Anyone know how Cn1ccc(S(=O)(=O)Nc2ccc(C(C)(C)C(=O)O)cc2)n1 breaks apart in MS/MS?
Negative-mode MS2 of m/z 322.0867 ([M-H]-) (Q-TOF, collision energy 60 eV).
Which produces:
(131.075 5) C9H9N-;
(81.045 100) C4H5N2-;
(65.014 17) C3HN2-
Collision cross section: 187.4
